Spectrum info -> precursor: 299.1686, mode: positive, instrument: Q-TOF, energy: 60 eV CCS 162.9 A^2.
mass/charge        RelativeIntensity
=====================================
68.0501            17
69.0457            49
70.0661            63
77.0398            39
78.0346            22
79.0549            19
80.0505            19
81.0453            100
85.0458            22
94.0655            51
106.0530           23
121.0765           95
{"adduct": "[M+H]+", "neutral_mass": "298.1605", "formula": "C14H20F2N4O", "smiles": "O=C(NCC1CCCC1(F)F)N1CCC(n2cccn2)C1"}
